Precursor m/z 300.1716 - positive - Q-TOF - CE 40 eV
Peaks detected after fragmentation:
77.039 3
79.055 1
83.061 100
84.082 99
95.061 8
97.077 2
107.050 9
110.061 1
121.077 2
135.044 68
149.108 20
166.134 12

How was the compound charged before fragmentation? [M+H]+
Neutral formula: C17H21N3O2
Predicted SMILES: Cc1ccc(O)c(C(=O)N2CCCCC2c2ccnn2C)c1
